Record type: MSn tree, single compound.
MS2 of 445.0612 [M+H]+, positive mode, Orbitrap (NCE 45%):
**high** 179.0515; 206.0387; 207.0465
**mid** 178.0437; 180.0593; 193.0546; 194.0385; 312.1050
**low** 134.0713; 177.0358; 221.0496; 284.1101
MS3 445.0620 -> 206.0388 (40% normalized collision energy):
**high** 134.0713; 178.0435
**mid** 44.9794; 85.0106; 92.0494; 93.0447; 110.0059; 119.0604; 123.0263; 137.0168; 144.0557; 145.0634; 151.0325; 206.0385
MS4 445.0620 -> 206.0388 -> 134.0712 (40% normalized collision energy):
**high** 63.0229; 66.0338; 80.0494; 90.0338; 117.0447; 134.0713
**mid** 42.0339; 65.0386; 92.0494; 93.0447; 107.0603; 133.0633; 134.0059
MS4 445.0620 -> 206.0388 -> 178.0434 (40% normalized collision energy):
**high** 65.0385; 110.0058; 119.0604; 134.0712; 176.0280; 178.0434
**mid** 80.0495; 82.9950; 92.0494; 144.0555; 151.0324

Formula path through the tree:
C17H16F3N4O3S2+ -(C8H8F3NO2S)-> C9H8N3OS+ -(CO)-> C8H8N3S+
Formula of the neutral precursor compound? C17H15F3N4O3S2
Translate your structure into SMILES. Cc1nnc2sc(C(=O)NCc3ccc(S(=O)(=O)C(F)(F)F)cc3)c(N)c2c1C
